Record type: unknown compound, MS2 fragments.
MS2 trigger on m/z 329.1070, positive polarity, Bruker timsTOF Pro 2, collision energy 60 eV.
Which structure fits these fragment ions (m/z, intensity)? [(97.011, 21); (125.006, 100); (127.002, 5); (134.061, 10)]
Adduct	[M+H]+
Formula	C16H16N4O2S
Smiles	O(C)c1ccc(-c2nc(CNC(=O)c3ccc(C)s3)n[nH]2)cc1
